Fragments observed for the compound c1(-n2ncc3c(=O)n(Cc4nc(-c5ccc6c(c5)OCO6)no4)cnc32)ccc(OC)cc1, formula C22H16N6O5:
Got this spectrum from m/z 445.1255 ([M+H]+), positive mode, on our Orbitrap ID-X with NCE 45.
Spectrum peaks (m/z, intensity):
strong (>30%): 255.0872 226.0610 225.0768 216.0766
medium (5-30%): 283.0824 273.0980 244.0712 228.0765 227.0925 201.0528 198.0658 175.0501
weak (<5%): 256.0949 200.0816 161.0343
